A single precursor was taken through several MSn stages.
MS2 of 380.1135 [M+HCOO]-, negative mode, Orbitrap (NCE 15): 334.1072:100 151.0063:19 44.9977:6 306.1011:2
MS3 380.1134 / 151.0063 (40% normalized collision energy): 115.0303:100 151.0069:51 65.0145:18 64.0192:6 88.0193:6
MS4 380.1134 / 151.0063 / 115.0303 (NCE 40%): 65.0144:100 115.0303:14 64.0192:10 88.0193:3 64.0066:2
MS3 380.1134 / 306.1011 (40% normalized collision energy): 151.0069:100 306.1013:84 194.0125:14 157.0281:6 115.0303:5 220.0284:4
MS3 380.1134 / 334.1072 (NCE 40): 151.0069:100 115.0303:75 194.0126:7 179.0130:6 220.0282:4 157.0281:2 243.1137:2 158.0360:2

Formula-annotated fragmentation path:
C16H19ClN5O4-, minus CH2O2 gives C15H17ClN5O2-
Provide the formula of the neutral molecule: C15H18ClN5O2
What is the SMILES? CC1(C)CC(NC(=O)c2ccc(-n3cnnn3)cc2Cl)CCO1
